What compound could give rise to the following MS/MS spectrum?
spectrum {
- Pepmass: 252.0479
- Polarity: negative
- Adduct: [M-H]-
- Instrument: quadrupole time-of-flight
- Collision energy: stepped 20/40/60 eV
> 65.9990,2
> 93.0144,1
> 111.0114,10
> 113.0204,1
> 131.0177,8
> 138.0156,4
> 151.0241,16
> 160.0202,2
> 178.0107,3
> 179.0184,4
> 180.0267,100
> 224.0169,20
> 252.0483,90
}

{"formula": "C12H9F2NO3", "name": "ethyl 7,8-difluoro-4-hydroxyquinoline-3-carboxylate", "smiles": "CCOC(=O)c1cnc2c(F)c(F)ccc2c1O"}
